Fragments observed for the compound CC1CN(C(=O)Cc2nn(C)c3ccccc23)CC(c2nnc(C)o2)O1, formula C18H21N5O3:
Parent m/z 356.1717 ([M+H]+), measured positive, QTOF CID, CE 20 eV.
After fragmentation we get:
356.172 (100, C18H22N5O3+), 173.072 (96, C10H9N2O+), 184.109 (93, C8H14N3O2+), 230.130 (17, C13H16N3O+), 145.077 (16, C9H9N2+), 272.140 (6, C15H18N3O2+), 100.077 (3, C5H10NO+)
Collision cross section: 178.6
